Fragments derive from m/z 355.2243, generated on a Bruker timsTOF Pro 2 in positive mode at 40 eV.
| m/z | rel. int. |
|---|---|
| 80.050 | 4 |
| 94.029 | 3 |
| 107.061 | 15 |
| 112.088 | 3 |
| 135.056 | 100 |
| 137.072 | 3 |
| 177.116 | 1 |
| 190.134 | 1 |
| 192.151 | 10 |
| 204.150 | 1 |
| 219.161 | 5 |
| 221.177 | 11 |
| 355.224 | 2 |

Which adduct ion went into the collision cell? [M+H]+. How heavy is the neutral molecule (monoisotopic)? 354.2168. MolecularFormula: C19H26N6O. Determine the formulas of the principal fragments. 221.177 C12H21N4+; 219.161 C12H19N4+; 192.151 C11H18N3+; 137.072 C7H9N2O+; 135.056 C7H7N2O+; 107.061 C6H7N2+; 80.050 C5H6N+. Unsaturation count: 10. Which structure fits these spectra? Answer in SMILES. Cc1ncc(C(=O)N2CC(c3nc(C(C)C)n[nH]3)C(C3CC3)C2)c(C)n1.
